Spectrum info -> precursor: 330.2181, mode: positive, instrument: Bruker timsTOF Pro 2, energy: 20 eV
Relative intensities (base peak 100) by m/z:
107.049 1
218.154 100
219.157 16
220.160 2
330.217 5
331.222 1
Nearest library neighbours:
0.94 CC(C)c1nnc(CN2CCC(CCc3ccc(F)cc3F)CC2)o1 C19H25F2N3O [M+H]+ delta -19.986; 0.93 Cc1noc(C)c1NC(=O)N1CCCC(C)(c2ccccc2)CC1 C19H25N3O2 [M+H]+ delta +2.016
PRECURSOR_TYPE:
[M+H]+
Give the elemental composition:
C19H27N3O2
Assigned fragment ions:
218.154 C14H20NO+
Structure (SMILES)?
CC(C)c1nnc(CN2CCC(CCc3ccc(O)cc3)CC2)o1
